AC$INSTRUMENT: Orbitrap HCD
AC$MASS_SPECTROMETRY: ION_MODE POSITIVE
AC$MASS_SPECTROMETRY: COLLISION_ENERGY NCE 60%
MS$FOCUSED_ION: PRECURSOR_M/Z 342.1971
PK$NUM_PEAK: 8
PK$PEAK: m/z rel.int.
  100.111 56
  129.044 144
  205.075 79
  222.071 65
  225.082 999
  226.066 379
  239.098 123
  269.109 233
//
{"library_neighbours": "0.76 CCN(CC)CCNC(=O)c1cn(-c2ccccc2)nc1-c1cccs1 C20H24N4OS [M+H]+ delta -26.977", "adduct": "[M+H]+", "candidate_formulas": "C20H24FN3O (-1.5 ppm), C15H24F5N3 (+2.3 ppm), C16H33Cl2NO2 (+2.9 ppm), C15H33ClNO3P (+3.4 ppm), C22H28ClN (-3.5 ppm); 16 CHNOPSFCl formulas within 5 ppm", "formula": "C20H24FN3O", "fragments": "269.109 C16H14FN2O+; 239.098 C15H12FN2+; 226.066 C14H9FNO+; 225.082 C14H10FN2+; 222.071 C15H9FN+; 205.075 C14H9N2+; 129.044 C8H5N2+", "smiles": "CCN(CC)CCN1C(=O)c2ccccc2NC1c1cccc(F)c1"}
